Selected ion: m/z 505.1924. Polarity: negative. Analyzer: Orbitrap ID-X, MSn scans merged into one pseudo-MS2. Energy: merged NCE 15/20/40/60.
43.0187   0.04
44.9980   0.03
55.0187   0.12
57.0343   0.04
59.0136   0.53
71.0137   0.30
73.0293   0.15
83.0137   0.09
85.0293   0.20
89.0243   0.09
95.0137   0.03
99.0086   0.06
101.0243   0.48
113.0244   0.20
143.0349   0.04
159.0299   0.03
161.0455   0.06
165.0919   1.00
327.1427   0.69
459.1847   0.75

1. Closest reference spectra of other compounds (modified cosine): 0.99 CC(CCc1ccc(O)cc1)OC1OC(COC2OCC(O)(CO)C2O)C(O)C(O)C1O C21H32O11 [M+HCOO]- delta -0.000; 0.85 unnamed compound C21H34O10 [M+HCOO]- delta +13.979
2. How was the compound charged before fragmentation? [M+HCOO]-
3. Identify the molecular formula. C21H32O11
4. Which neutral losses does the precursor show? CH2O2 (formic acid from the adduct) to 459.1847
5. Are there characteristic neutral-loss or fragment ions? 113.0244 = hexuronic-acid or hexose ring fragment; 59.0136 = acetate or sugar cross-ring ion
6. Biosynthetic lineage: Shikimates and Phenylpropanoids > Phenylethanoids (C6-C2)
7. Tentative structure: CC(CCc1ccc(O)cc1)OC1OC(COC2OC(CO)C(O)C2O)C(O)C(O)C1O
8. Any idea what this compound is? 6''-Arabinosylrhododendrin
